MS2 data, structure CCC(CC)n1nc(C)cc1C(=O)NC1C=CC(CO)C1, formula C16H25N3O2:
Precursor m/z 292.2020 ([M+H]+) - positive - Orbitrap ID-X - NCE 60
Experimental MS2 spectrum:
67.054 (28), 79.054 (280), 95.049 (52), 109.040 (999), 126.067 (36), 127.051 (738)
